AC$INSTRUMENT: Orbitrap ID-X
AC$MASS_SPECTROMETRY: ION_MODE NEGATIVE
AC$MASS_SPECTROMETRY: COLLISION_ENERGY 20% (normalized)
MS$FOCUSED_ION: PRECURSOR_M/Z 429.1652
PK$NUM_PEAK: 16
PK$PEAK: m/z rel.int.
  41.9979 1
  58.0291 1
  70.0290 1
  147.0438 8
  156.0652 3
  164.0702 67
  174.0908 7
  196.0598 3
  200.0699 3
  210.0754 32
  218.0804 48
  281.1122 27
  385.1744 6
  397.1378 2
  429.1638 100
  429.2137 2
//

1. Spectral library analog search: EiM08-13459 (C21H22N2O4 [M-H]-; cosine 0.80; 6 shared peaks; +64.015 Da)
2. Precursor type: [M-H]-
3. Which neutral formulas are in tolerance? C25H28ClFO3 (+3.2 ppm), C22H26N2O7 (-3.5 ppm), C17H23N10O2P (-4.3 ppm), C18H23ClN10O (-4.7 ppm); 87 CHNOPSFCl formulas within 5 ppm
4. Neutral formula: C22H26N2O7
5. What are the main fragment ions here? 218.0804 C12H12NO3-; 210.0754 C10H12NO4-; 164.0702 C9H10NO2-
6. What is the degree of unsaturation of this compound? 11
7. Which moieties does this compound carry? carboxylic acid, amide, methoxy, benzene ring
8. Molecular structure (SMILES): C(CNC(=O)c1cc(OC)c(OC)c(OC)c1)C(=O)NC(Cc1ccccc1)C(=O)O
